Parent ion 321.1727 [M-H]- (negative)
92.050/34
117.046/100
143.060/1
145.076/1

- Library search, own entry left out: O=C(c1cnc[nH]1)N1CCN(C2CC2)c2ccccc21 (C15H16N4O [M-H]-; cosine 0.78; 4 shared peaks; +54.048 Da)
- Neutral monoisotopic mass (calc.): 322.1794
- So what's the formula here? C19H22N4O
- Formula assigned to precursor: C19H21N4O-
- Interpreted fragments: 117.046 C7H5N2-, 92.050 C6H6N-
- Which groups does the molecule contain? amide; secondary amine; benzene ring; imidazole
- Structure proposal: CCn1c(C(C)NCC(=O)Nc2ccccc2)nc2ccccc21
- Chemical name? 2-{[1-(1-ethyl-1H-1,3-benzodiazol-2-yl)ethyl]amino}-N-phenylacetamide
- MS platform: Bruker timsTOF Pro 2
- Which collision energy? 60 eV
- Collision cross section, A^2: 182.4
